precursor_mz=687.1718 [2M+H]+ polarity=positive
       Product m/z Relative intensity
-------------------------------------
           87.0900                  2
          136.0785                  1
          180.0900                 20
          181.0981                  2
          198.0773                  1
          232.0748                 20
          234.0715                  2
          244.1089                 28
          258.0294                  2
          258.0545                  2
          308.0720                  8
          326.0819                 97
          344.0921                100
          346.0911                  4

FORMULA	C13H17N3O6S
FRAGMENTS	232.0748 C8H14N3O3S+
GROUPS	carboxylic acid; amide; sulfonamide; piperazine
NAME	1-{4-[(1,2-oxazol-3-yl)methanesulfonyl]piperazine-1-carbonyl}cyclopropane-1-carboxylic acid
SMILES	O=C(O)C1(C(=O)N2CCN(S(=O)(=O)Cc3ccon3)CC2)CC1
INSTRUMENT	Bruker timsTOF Pro 2
COLLISION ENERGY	40 eV
CCS	231.3
